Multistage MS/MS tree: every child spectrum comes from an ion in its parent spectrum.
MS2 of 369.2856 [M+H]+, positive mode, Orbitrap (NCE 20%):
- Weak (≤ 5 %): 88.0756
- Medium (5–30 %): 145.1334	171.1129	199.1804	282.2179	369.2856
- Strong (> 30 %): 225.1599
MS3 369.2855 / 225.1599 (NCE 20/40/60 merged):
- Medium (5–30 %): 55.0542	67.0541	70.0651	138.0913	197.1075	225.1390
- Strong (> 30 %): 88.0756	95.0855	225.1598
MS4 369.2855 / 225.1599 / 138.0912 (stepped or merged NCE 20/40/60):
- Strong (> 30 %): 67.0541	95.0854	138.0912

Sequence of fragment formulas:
C19H37N4O3+, minus C7H16N2O gives C12H21N2O2+, minus C4H9NO gives C8H12NO+
1. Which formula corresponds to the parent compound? C19H36N4O3
2. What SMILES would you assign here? C(C)(CNC(=O)NCC1(N2CCOCC2)CCCCC1)N1CCOCC1
